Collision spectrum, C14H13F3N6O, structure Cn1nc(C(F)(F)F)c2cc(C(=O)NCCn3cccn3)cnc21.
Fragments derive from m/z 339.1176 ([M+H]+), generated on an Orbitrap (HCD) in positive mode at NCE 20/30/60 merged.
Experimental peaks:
ABUNDANT, over 30% | 228.038 [C9H5F3N3O+] / 271.080 [C11H10F3N4O+]
LESS ABUNDANT, 5 to 30% | 150.046 / 200.043 [C8H5F3N3+] / 339.118 [C14H14F3N6O+]
LOW ABUNDANCE, up to 5% | 95.060 [C5H7N2+] / 180.036 [C8H4F2N3+] / 198.047
